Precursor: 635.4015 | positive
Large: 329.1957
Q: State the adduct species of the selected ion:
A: [2M+Na]+
Q: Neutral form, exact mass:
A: 306.2056
Q: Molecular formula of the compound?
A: C16H26N4O2
Q: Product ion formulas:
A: 329.1957 C16H26N4NaO2+
Q: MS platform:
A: Bruker timsTOF Pro 2
Q: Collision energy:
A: stepped 20/40/60 eV
Q: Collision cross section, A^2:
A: 263.2
